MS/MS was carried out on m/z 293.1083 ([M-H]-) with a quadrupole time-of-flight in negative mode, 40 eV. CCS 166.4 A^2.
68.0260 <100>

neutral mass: 294.1150
candidate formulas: C13H18N4O2S (+1.8 ppm), C15H19ClN2O2 (+7.0 ppm), C14H19N2O3P (+7.6 ppm), C10H22N4O2S2 (-9.7 ppm); 32 CHNOPSFCl formulas within 10 ppm
formula: C13H18N4O2S
fragments: 68.0260 C2H2N3-
groups: sulfonamide; benzene ring
smiles: Cc1ccc(S(=O)(=O)NC(C)Cn2cncn2)c(C)c1
